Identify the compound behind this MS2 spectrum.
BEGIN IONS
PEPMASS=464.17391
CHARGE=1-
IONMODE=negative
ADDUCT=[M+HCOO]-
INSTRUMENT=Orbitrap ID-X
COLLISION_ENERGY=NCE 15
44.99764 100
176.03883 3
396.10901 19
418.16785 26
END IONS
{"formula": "C23H22FN5O2", "smiles": "c1cc(F)ccc1-n1cc(OCc2ccccc2)c(C(=O)NCCCn2ccnc2)n1"}
